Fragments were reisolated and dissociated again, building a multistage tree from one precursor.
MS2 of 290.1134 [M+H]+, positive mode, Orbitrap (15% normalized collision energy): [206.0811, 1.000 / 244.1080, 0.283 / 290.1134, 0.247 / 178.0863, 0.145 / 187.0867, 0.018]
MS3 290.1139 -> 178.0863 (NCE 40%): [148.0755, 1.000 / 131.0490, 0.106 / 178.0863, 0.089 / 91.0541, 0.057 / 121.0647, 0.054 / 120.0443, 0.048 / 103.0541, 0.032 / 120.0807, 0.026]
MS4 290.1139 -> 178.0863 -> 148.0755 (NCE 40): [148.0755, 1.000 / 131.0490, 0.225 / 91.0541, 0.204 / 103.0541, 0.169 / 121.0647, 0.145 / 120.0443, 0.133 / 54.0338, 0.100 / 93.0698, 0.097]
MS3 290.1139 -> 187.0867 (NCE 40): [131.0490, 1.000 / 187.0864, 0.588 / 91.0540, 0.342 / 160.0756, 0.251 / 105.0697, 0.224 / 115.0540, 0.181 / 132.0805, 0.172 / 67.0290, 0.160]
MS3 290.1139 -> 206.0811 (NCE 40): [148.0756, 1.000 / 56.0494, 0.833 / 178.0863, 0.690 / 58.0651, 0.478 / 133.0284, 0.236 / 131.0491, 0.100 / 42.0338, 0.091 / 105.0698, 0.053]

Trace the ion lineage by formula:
C14H16N3O4+ -(C4H4N2O2)-> C10H12NO2+ -(CH2O)-> C9H10NO+
C14H16N3O4+ -(C3H4N2O)-> C11H12NO3+
{"formula": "C14H15N3O4", "smiles": "Cc1nc(CN2CCOc3ccccc3C2C(=O)O)no1"}
